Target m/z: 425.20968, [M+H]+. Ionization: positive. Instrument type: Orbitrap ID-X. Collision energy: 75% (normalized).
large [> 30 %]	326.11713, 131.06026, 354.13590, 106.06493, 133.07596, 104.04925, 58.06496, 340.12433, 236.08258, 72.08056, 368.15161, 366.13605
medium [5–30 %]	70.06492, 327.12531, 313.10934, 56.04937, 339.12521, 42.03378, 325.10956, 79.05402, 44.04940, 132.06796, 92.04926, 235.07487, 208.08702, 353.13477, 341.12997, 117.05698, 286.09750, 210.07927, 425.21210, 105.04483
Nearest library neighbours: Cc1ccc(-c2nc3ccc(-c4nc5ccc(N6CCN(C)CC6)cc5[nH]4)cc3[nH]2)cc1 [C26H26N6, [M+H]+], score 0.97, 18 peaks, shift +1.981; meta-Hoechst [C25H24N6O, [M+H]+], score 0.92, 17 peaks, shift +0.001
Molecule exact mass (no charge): 424.2012
Formulas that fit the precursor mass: C16H33ClN6O3S (+0.2 ppm), C25H24N6O (+2.9 ppm), C21H29F5O3 (-3.0 ppm); 64 CHNOPSFCl formulas within 5 ppm
Molecular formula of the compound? C25H24N6O
Deduced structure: CN1CCN(c2ccc3nc(-c4ccc5nc(-c6ccc(O)cc6)[nH]c5c4)[nH]c3c2)CC1
What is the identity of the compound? Pibenzimol
